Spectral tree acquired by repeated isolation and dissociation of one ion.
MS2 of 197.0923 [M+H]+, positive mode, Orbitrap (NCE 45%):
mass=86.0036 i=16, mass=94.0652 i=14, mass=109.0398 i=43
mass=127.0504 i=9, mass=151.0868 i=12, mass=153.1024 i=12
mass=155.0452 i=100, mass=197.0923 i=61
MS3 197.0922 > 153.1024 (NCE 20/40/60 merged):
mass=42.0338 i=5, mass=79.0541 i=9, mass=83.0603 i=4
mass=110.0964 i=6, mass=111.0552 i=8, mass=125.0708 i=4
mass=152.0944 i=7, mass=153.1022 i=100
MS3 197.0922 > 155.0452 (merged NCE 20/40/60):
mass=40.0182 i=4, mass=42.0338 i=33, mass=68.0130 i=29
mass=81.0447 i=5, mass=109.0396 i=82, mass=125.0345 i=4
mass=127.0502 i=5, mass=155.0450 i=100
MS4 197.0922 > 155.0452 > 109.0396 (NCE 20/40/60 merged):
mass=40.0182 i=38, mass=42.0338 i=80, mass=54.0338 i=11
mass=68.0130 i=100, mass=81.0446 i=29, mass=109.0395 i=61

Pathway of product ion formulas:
C9H13N2O3+ -(CO2)-> C8H13N2O+
C9H13N2O3+ -(C3H6)-> C6H7N2O3+ -(CH2O2)-> C5H5N2O+
1. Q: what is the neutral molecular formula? C9H12N2O3
2. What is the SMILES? Cn1c(C(=O)O)c2n(c1=O)CCCC2
